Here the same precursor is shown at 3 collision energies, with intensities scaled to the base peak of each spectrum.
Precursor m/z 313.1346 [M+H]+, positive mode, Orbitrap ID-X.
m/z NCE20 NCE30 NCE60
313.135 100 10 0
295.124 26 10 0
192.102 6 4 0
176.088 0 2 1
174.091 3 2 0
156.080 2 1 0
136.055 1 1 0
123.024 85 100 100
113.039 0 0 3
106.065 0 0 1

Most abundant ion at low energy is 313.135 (C18H18FN2O2+); at high energy it is 123.024 (C7H4FO+).
Q: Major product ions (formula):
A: 295.124 C18H16FN2O+; 123.024 C7H4FO+
Q: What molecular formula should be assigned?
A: C18H17FN2O2
Q: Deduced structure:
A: O=C(NCC1CC(=O)N(c2ccccc2)C1)c1ccccc1F
